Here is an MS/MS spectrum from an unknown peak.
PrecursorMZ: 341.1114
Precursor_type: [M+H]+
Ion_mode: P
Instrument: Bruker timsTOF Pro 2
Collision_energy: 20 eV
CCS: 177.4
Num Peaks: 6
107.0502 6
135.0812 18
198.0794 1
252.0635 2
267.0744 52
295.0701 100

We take [M+H]+, so the intact neutral weighs 341.1114 - 1.0073 = 340.1041 Da.
Formula: C16H15F3N2O3, +1.9 ppm, RDBE 9 (one of 87 candidates at 10 ppm).
Main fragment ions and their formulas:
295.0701 C14H10F3N2O2+, loss of ethanol (C2H6O)
267.0744 C13H10F3N2O+, loss of C3H6O2
Fragment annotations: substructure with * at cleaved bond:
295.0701 *C(C(=O)Nc1cc(C(F)(F)F)c[nH]c1=O)c1ccccc1
Assigned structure CCOC(C(=O)Nc1cc(C(F)(F)F)c[nH]c1=O)c1ccccc1; molecular formula C16H15F3N2O3.
